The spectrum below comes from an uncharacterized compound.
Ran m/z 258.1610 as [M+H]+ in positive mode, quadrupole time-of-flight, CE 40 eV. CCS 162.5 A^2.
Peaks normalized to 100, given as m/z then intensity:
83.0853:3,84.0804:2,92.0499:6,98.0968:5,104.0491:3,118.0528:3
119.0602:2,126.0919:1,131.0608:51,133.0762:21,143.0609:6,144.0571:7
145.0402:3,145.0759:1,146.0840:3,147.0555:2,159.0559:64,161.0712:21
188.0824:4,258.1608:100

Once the [M+H]+ adduct is accounted for, M = 258.1610 - 1.0073 = 257.1537 Da.
9 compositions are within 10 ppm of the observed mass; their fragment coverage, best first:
C15H19N3O +3.5 ppm, 95%
C7H21ClFN7 +2.4 ppm, 34%
C8H16FN9 +9.5 ppm, 23%
C12H20FN3O2 -0.9 ppm, 9%
C15H19N3O explains the most fragment signal, so it is taken as the formula (+3.5 ppm, 8 rings plus double bonds).
Product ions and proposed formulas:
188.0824 C10H10N3O+, loss of C5H10
161.0712 C9H9N2O+, loss of C6H11N
159.0559 C9H7N2O+, loss of C6H13N
144.0571 C8H6N3+, loss of C7H14O
143.0609 C9H7N2+, loss of C6H13NO
133.0762 C8H9N2+, loss of C7H11NO
131.0608 C8H7N2+, loss of C7H13NO
98.0968 C6H12N+, loss of C9H8N2O
92.0499 C6H6N+, loss of C9H14N2O
Annotation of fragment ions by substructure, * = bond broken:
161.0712 *C(=O)c1cccc2ncn(C)c12
159.0559 *C(=O)c1cccc2ncn(C)c12
133.0762 *c1cccc2ncn(C)c12
131.0608 *c1cccc2ncn(C)c12
Formula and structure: C15H19N3O; CC1CCCN(C(=O)c2cccc3ncn(C)c23)C1
